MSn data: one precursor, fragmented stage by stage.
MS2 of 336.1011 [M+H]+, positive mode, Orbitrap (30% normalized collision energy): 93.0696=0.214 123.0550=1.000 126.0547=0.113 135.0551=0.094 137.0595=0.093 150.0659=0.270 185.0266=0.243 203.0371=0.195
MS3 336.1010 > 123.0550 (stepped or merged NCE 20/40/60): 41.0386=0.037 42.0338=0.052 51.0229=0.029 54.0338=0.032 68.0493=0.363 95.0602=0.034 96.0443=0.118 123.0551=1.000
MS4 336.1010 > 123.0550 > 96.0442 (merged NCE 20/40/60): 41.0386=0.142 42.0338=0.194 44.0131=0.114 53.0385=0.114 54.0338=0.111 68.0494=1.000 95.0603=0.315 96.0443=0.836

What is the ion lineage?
C15H18N3O4S+ -(C9H11NO3S)-> C6H7N2O+ -(CHN)-> C5H6NO+
1. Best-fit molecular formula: C15H17N3O4S
2. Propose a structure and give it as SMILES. COc1ccc(C)cc1S(=O)(=O)N1CCc2nc[nH]c(=O)c2C1
